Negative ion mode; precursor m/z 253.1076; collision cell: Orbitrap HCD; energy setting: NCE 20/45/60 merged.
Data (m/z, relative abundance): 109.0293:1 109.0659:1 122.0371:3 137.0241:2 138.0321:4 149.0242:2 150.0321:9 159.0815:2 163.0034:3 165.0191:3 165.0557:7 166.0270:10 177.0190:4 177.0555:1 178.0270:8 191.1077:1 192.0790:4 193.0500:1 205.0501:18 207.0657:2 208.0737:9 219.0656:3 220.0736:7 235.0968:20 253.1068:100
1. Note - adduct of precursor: [M-H]-
2. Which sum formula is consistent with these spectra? C13H18O5
3. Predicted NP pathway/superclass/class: Polyketides > Phloroglucinols > Acyl phloroglucinols
4. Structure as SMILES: CCCC(=O)c1c(OC)cc(O)c(CCO)c1O
5. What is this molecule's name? Phomalone
6. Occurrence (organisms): Leptosphaeria etheridgei
